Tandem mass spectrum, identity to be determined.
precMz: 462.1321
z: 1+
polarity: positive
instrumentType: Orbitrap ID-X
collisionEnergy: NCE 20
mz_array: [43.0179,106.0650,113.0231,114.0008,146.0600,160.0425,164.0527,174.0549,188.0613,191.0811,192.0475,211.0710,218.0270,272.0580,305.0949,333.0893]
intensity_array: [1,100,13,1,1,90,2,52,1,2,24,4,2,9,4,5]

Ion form [M+H]+; neutral M computed as 462.1321 - 1.0073 = 461.1248.
Of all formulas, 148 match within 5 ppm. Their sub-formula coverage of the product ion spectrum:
C15H24N7O6PS +0.4 ppm, 100%
C19H25F2N3O4S2 -1.4 ppm, 100%
C21H23N3O7S -1.8 ppm, 100%
Fragment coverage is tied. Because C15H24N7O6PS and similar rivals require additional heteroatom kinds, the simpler C21H23N3O7S is chosen (-1.8 ppm; RDBE 12).
Can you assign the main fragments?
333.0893 C16H17N2O4S+, loss of C5H7NO3
305.0949 C15H17N2O3S+, loss of C6H7NO4
272.0580 C11H14NO5S+, loss of C10H10N2O2
211.0710 C9H11N2O4+, loss of C12H13NO3S
192.0475 C10H10NOS+, loss of C11H14N2O6
174.0549 C10H8NO2+, loss of C11H16N2O5S
160.0425 C6H10NO2S+, loss of C15H14N2O5
113.0231 C5H5O3+, loss of C16H19N3O4S
106.0650 C7H8N+, loss of C14H16N2O7S
Each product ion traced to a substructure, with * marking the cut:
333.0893 *OC(=O)C1N2C(=O)C(NC(=O)C(*)c3ccccc3)C2SC1(C)C
272.0580 *C1SC(C)(C)C(C(=O)OCc2oc(=O)oc2C)N1*
113.0231 *Cc1oc(=O)oc1C
106.0650 *C(N)c1ccccc1
The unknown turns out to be Lenampicillin; its formula is C21H23N3O7S and its SMILES is Cc1oc(=O)oc1COC(=O)C1N2C(=O)C(NC(=O)C(N)c3ccccc3)C2SC1(C)C.
